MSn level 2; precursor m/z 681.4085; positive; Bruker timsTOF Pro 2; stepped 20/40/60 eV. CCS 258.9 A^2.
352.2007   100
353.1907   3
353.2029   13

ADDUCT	[2M+Na]+
FORMULA	C19H27N3O2
FRAGMENTS	352.2007 C19H27N3NaO2+
RDBE	8
